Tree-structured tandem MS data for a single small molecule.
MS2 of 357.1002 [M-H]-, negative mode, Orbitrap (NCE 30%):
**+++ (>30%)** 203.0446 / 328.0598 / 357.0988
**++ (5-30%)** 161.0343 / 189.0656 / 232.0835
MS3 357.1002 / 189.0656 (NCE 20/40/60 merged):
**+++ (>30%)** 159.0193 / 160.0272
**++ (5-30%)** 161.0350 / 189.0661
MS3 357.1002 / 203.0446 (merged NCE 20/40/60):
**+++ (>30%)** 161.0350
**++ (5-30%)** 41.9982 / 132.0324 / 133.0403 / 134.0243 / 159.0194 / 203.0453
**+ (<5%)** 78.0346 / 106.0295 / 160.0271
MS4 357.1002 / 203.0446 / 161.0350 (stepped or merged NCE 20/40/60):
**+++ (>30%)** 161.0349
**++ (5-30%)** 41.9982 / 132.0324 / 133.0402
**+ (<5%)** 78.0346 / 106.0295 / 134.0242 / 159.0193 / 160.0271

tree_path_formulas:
C19H18ClN2O3-, minus C9H9ClO gives C10H9N2O2-
C19H18ClN2O3-, minus C9H11Cl gives C10H7N2O3-, minus C2H2O gives C8H5N2O2-
Question: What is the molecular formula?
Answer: C19H19ClN2O3
Question: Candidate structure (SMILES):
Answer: CCOc1ccc2c(c1)C(NC(C)=O)C(=O)N2Cc1cccc(Cl)c1
